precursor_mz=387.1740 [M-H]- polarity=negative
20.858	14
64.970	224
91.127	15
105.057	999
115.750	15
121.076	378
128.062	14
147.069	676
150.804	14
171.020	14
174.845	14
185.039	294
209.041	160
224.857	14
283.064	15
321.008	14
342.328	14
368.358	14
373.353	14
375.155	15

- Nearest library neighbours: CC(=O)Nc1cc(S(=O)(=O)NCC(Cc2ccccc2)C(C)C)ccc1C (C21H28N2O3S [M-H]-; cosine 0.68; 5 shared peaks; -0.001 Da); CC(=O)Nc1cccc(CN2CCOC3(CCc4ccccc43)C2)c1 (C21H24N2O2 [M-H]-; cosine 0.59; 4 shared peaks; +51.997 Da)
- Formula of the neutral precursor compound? C21H28N2O3S
- Fragment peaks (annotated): 185.039 C7H9N2O2S-, 147.069 C9H9NO-, 64.970 HO2S-
- Deduced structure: CCCC(CCc1ccccc1)NS(=O)(=O)c1ccc(C)c(NC(C)=O)c1
- Identity: N-{2-methyl-5-[(1-phenylhexan-3-yl)sulfamoyl]phenyl}acetamide
- MS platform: Bruker timsTOF Pro 2
- CE: 60 eV
- Collision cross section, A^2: 201.7
